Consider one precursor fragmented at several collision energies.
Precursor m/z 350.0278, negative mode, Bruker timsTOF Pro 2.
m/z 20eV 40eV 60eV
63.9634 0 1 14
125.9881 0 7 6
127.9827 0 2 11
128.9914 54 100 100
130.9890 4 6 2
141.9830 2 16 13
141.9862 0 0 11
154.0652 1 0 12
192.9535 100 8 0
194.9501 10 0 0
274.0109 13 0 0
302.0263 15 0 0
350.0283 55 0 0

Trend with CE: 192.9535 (C6H3ClFO2S-) dominant early, 128.9914 (C6H3ClF-) dominant late.
Question: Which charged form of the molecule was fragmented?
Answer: [M-H]-
Question: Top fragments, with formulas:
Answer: 302.0263 C12H13ClNO4S-; 274.0109 C11H10ClFNO2S-; 192.9535 C6H3ClFO2S-; 128.9914 C6H3ClF-; 63.9634 O2S-
Question: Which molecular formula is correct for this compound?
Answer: C13H15ClFNO5S
Question: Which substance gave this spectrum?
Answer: 1-(3-chloro-2-fluorobenzenesulfonyl)-2-(methoxymethyl)pyrrolidine-2-carboxylic acid
Question: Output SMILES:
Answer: COCC1(C(=O)O)CCCN1S(=O)(=O)c1cccc(Cl)c1F
